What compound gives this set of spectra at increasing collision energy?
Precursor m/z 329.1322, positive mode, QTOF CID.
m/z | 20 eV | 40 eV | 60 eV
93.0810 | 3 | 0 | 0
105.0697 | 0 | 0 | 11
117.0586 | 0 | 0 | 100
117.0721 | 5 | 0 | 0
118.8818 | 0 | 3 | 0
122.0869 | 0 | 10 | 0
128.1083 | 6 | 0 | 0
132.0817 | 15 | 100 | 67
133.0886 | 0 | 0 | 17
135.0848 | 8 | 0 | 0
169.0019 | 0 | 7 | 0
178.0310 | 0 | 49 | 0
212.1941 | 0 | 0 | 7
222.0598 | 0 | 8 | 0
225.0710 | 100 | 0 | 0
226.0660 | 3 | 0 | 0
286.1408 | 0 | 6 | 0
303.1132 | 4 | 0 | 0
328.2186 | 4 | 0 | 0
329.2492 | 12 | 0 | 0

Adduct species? [M+H]+. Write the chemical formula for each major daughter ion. 178.0310 C9H8NOS+, 133.0886 C9H11N+, 132.0817 C9H10N+, 117.0586 C8H7N+, 105.0697 C8H9+. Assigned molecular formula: C18H20N2O2S. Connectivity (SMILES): O=S(=O)(N1CCc2ccccc2C1)N1CCC1c1ccccc1.
